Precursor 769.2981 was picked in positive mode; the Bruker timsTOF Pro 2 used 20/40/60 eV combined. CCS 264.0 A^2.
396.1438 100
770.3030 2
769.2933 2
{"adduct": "[2M+Na]+", "formula": "C21H19N5O2", "fragments": "396.1438 C21H19N5NaO2+"}
